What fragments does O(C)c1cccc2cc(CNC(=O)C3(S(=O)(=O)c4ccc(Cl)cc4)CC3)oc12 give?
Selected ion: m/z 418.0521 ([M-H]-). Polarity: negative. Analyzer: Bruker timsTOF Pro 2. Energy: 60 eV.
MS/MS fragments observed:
[104.0264, 9%]|[111.0006, 32%]|[117.0337, 3%]|[126.0111, 58%]|[132.0211, 100%]|[143.0504, 3%]|[147.0451, 17%]|[157.0669, 5%]|[158.0241, 3%]|[171.0441, 6%]|[174.9626, 25%]|[185.0613, 68%]|[194.0381, 91%]|[270.0335, 6%]|[310.0665, 3%]|[338.0574, 3%]
